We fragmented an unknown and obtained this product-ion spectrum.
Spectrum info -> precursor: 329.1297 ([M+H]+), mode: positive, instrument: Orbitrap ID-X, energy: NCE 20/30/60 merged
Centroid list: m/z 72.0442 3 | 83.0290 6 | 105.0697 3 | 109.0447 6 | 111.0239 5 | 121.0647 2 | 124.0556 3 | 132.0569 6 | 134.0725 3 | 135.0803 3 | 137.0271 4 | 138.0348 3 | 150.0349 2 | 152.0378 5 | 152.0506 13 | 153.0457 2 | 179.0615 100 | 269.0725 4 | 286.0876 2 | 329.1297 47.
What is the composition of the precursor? C18H18FN2O3+
MS2 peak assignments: 269.0725 C15H10FN2O2+; 179.0615 C9H8FN2O+; 152.0378 C7H5FN2O+; 137.0271 C7H4FNO+; 135.0803 C9H11O+; 134.0725 C9H10O+; 132.0569 C9H8O+; 109.0447 C7H6F+
Fingerprint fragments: 109.0447 = fluorobenzyl
From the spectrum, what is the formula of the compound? C18H17FN2O3
Contained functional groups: methoxy, aniline nitrogen, benzene ring, morpholine, aryl fluoride
Structure, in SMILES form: COc1ccc(C2CN(c3nc4ccc(F)cc4o3)CCO2)cc1
